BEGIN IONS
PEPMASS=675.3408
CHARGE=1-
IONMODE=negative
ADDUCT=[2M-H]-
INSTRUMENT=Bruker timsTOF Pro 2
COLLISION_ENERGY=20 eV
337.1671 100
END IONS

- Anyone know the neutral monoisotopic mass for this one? 338.1743
- Formula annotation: C19H22N4O2
